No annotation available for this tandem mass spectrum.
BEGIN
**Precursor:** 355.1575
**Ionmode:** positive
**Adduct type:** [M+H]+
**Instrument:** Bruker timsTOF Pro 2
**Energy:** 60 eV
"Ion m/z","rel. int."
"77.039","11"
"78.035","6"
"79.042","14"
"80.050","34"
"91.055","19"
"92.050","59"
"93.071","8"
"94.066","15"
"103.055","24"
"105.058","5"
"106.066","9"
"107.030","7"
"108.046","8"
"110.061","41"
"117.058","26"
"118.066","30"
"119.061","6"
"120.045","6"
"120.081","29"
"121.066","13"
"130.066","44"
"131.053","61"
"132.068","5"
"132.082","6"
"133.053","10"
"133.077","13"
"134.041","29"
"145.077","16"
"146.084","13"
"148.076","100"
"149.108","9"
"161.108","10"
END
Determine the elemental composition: C19H19FN4O2. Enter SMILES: CN(C(=O)NCc1ccc(C#N)c(F)c1)C1CCOC1c1cccnc1.
